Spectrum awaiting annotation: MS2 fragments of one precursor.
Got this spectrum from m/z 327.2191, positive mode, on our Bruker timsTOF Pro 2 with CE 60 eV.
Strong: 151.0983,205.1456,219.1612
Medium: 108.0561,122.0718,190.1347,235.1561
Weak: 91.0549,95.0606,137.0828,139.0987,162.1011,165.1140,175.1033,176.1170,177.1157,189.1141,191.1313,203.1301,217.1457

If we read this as [M+H]+, the neutral should be 327.2191 - 1.0073 = 326.2118 Da.
Of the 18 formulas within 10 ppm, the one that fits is C19H26N4O (+3.6 ppm, RDBE 9).
Diagnostic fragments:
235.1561 C12H19N4O+, loss of toluene (C7H8)
219.1612 C12H19N4+, loss of C7H8O
205.1456 C11H17N4+, loss of C8H10O
190.1347 C11H16N3+, loss of C8H11NO
151.0983 C7H11N4+, loss of C12H16O
137.0828 C6H9N4+, loss of C13H18O
122.0718 C6H8N3+, loss of C13H19NO
108.0561 C5H6N3+, loss of C14H21NO
91.0549 C7H7+, loss of C12H20N4O; benzyl/tropylium
The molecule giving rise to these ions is CN(C)c1nccc(N2CCC(CO)(Cc3ccccc3)CC2)n1 (C19H26N4O).
